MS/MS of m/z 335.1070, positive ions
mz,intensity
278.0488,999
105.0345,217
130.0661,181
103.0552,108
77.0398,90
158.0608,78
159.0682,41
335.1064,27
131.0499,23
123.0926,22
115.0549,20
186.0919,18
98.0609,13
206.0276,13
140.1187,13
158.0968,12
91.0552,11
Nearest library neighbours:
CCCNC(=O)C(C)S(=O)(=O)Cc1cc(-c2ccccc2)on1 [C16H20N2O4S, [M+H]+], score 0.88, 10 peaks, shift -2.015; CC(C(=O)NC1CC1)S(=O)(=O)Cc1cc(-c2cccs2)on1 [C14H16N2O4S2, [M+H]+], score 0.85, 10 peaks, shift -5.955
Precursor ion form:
[M+H]+
Possible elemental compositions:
C9H15F5N6S (-0.5 ppm), C8H18Cl2F2N8 (-0.7 ppm), C9H18N8O2S2 (+0.9 ppm), C16H18N2O4S (+3.0 ppm), C10H19N6O3PS (+6.1 ppm); 90 CHNOPSFCl formulas within 10 ppm
Formula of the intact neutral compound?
C16H18N2O4S
Annotated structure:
CC(C(=O)NC1CC1)S(=O)(=O)Cc1cc(-c2ccccc2)on1
Instrument:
Bruker timsTOF Pro 2
CE:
20/40/60 eV combined
Collision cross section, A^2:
178.5
